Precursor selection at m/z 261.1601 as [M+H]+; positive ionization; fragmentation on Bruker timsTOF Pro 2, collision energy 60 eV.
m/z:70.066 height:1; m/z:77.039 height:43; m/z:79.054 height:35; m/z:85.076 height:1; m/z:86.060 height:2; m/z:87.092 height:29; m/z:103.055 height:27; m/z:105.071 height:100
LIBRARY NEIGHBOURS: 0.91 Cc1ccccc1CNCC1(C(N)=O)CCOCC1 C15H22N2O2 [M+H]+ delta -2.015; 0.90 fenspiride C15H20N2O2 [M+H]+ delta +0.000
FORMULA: C15H20N2O2
PRECURSOR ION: C15H21N2O2+
FRAGMENTS: 105.071 C8H9+, 103.055 C8H7+, 87.092 C4H11N2+, 79.054 C6H7+, 77.039 C6H5+
SMILES: CC(=O)N1CCN(C(=O)Cc2ccc(C)cc2)CC1
NAME: 1-(4-acetylpiperazin-1-yl)-2-(4-methylphenyl)ethan-1-one
